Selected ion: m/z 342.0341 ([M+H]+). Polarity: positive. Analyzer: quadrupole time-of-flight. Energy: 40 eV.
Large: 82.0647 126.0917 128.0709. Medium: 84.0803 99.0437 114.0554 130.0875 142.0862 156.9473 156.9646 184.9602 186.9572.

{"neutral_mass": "341.0263", "precursor_ion": "C14H17BrNO4+", "fragments": "184.9602 C7H6BrO+; 156.9646 C6H6Br+; 142.0862 C7H12NO2+; 128.0709 C6H10NO2+; 126.0917 C7H12NO+; 114.0554 C5H8NO2+; 84.0803 C5H10N+; 82.0647 C5H8N+", "diagnostic_ions": "84.0803 = tetrahydropyridinium (piperidine type)", "formula": "C14H16BrNO4", "rdbe": "7", "groups": "carboxylic acid, amide, benzene ring, piperidine, aryl bromide", "smiles": "O=C(O)C1CCN(C(=O)COc2ccc(Br)cc2)CC1", "name": "1-[2-(4-bromophenoxy)acetyl]piperidine-4-carboxylic acid"}
